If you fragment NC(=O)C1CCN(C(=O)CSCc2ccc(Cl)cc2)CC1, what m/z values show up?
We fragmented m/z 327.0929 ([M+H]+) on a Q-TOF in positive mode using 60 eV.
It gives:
125.0157 100
89.0387 22
98.9998 10
84.0809 4
112.0764 4
CCS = 167.9
